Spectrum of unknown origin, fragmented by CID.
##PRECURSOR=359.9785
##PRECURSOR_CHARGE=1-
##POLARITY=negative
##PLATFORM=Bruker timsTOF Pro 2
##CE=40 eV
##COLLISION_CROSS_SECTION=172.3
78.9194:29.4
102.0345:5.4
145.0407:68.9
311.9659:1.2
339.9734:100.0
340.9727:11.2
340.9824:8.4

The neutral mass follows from [M-H]- as 359.9785 + 1.0073 = 360.9858 Da.
Allowing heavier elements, C15H9BrFN3O2 fits at -1.2 ppm (RDBE 12).
Can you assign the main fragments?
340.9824 C15H8BrN3O2-, loss of F
339.9734 C15H7BrN3O2-, loss of hydrogen fluoride (FH)
145.0407 C8H5N2O-, loss of C7H3BrFNO
78.9194 Br-, loss of C15H8FN3O2; bromide
Candidate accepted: O=C(Nc1ccc(Br)cc1F)c1n[nH]c(=O)c2ccccc12, C15H9BrFN3O2.
